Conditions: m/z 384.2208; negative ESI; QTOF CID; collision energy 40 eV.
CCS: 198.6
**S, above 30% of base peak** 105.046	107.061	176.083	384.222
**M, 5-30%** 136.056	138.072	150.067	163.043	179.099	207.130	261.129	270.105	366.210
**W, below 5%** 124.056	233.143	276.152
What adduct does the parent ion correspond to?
[M-H]-
Formula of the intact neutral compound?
C21H28FN5O
Which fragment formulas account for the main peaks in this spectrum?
270.105 C15H13FN3O-, 207.130 C12H16FN2-, 179.099 C10H12FN2-, 176.083 C9H10N3O-, 150.067 C7H8N3O-, 138.072 C8H9FN-, 107.061 C6H7N2-, 105.046 C6H5N2-
Groups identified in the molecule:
amide; tertiary amine; aniline nitrogen; benzene ring; piperazine; pyrazole; aryl fluoride
SMILES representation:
O=C(NC(C)c1cc(F)ccc1N1CCN(CC)CC1)c1n[nH]c2c1CCC2
